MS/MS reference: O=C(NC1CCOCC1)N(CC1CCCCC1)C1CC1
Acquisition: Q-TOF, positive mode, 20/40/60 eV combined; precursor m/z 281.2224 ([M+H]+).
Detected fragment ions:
72.0810:3 97.1015:23 154.1594:100 180.1388:11 281.2225:5
CCS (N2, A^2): 170.9
